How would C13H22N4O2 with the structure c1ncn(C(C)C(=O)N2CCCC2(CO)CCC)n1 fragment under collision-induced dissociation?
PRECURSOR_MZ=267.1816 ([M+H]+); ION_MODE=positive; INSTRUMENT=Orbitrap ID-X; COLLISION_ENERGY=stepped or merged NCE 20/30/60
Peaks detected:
[44.0494 6] = C2H6N+
[55.0540 9] = C4H7+
[56.0493 16] = C3H6N+
[57.0696 9] = C4H9+
[58.0649 9] = C3H8N+
[67.0539 17] = C5H7+
[71.0488 19] = C4H7O+
[81.0695 7] = C6H9+
[109.1010 8] = C8H13+
[126.1275 8] = C8H16N+
[142.1225 45] = C8H16NO+
[152.1432 11] = C10H18N+
[170.1539 100] = C10H20NO+
[198.1487 37] = C11H20NO2+
[249.1709 10] = C13H21N4O+
[267.1813 76] = C13H23N4O2+
